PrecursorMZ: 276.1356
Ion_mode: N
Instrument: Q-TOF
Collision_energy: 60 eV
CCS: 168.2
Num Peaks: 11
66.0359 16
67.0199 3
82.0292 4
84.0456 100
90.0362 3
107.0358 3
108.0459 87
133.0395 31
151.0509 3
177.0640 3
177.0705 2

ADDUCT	[M-H]-
FORMULA	C14H19N3O3
SMILES	Cc1ccc(C(=O)NC(C)CN2CCCC2=O)c(=O)[nH]1
NAME	6-methyl-2-oxo-N-[1-(2-oxopyrrolidin-1-yl)propan-2-yl]-1,2-dihydropyridine-3-carboxamide
